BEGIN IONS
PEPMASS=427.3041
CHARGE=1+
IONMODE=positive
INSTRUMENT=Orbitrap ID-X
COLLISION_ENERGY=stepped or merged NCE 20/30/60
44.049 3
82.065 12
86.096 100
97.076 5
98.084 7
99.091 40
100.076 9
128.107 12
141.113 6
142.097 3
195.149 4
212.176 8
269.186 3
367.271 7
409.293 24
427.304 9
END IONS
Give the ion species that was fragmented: [M+H]+. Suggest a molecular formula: C20H38N6O4. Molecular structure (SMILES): CC(=O)NC(CC(C)C)C(=O)NC(CC(C)C)C(=O)NC(C=O)CCCN=C(N)N. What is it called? Leupeptin. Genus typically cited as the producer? Streptomyces.
